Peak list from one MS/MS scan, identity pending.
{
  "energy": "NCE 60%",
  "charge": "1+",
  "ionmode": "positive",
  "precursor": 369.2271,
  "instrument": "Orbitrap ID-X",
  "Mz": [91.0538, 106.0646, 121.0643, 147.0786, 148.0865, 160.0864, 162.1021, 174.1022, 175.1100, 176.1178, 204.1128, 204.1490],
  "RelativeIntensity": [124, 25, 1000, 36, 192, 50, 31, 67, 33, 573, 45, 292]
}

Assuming [M+H]+, subtracting the adduct gives 369.2271 - 1.0073 = 368.2198 Da for the neutral.
5 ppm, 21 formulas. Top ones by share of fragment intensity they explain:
C14H25FN10O +0.4 ppm, 100%
C16H29ClN8 -1.5 ppm, 59%
C17H24N10 +3.5 ppm, 58%
C21H28N4O2 -3.8 ppm, 100%
Equal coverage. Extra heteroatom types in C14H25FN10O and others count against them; C21H28N4O2 stands (-3.8 ppm, RDBE 10).
My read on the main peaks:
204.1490 C12H18N3+, loss of C9H11NO2
176.1178 C10H14N3+, loss of C11H15NO2
148.0865 C8H10N3+, loss of C13H19NO2
121.0643 C8H9O+, loss of C13H20N4O
91.0538 C7H7+, loss of C14H22N4O2; benzyl/tropylium
The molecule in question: 2-(DIETHYLAMINO)-N-[(3-METHOXYPHENYL)METHYL]-5,6,7,8-TETRAHYDROQUINAZOLINE-6-CARBOXAMIDE (C21H28N4O2), SMILES c12cnc(N(CC)CC)nc1CCC(C(=O)NCc1cccc(OC)c1)C2.
Isomers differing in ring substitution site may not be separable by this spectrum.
